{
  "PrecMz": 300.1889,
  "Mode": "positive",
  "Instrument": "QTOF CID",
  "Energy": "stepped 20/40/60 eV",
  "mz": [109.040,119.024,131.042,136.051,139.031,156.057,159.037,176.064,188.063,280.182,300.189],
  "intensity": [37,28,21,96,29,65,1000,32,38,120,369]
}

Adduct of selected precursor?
[M+H]+
What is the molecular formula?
C15H23F2N3O
Elucidated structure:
Cn1ncc(C(=O)N2CC(C)(C)CCC2(C)C)c1C(F)F
